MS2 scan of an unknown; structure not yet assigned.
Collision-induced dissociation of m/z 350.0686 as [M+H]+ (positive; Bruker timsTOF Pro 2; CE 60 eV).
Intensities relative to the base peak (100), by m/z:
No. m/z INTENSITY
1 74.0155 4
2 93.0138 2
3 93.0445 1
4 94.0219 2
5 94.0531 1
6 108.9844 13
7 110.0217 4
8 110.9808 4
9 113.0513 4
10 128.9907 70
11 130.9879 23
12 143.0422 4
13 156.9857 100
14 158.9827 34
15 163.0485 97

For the [M+H]+ case the neutral comes to 350.0686 - 1.0073 = 349.0613 Da.
Within 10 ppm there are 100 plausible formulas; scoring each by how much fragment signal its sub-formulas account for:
C9H10ClF2N9O2 -0.2 ppm, 100%
C10H13F5N3O3P -0.4 ppm, 100%
C15H10F3N5S +1.2 ppm, 100%
C14H12ClF4N3O +2.4 ppm, 100%
The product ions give C14H12ClF4N3O and C15H10F3N5S the same support; formula: C14H12ClF4N3O (+2.4 ppm, RDBE 8).
Assigned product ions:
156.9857 C7H3ClFO+, loss of C7H10F3N3
128.9907 C6H3ClF+, loss of C8H10F3N3O
113.0513 C5H6FN2+, loss of C9H7ClF3NO
108.9844 C6H2Cl+, loss of C8H11F4N3O
Bond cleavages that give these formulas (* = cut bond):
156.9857 *C(=O)c1ccc(Cl)cc1F
128.9907 *c1ccc(Cl)cc1F
108.9844 *c1ccc(Cl)cc1*
Formula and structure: C14H12ClF4N3O; CN(Cc1nccn1CC(F)(F)F)C(=O)c1ccc(Cl)cc1F
